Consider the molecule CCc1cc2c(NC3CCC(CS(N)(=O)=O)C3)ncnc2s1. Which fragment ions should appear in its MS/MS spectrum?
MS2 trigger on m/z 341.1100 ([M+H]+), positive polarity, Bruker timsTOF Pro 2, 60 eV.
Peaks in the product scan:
79.0550;10.6 81.0707;11.2 137.0176;21.2 148.0095;26.3 163.0331;65.3 165.0361;100.0 179.0555;8.8 180.0597;49.7
